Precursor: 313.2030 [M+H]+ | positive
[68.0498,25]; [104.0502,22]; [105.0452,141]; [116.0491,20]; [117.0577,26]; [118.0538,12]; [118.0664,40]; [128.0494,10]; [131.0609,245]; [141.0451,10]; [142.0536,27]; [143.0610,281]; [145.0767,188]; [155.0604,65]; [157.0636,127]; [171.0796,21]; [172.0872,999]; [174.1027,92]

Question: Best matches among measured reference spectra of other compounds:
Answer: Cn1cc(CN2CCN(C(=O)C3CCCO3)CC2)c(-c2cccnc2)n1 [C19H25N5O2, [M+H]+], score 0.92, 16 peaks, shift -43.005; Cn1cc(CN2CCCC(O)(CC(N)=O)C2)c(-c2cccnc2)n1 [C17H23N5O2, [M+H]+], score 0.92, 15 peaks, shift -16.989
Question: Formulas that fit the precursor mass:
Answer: C10H26ClFN8 (+1.4 ppm), C18H24N4O (+2.3 ppm), C18H32S2 (+3.8 ppm), C13H24F4N4 (+6.5 ppm), C17H28O5 (+6.6 ppm); 20 CHNOPSFCl formulas within 10 ppm
Question: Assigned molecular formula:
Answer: C18H24N4O
Question: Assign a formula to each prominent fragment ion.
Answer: 174.1027 C10H12N3+; 172.0872 C10H10N3+; 155.0604 C10H7N2+; 143.0610 C9H7N2+; 131.0609 C8H7N2+; 105.0452 C6H5N2+
Question: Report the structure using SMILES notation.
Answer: Cn1cc(CN2CCOCC3(CCC3)C2)c(-c2cccnc2)n1
Question: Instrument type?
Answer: Bruker timsTOF Pro 2
Question: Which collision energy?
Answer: 40 eV
Question: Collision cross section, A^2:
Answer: 171.3
